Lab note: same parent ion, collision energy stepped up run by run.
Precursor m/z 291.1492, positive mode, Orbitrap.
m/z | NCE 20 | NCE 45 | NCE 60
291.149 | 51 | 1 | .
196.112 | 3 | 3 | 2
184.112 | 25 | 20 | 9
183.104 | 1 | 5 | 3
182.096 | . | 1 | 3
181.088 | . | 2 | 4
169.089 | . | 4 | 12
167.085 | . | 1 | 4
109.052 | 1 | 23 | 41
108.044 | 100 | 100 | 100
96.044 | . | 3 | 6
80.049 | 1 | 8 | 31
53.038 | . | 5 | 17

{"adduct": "[M+H]+", "fragments": "184.112 C13H14N+; 169.089 C12H11N+; 109.052 C6H7NO+; 108.044 C6H6NO+; 80.049 C5H6N+", "formula": "C19H18N2O", "smiles": "Cc1ccc(-c2ccccc2)cc1NCc1ccc(=O)[nH]c1"}
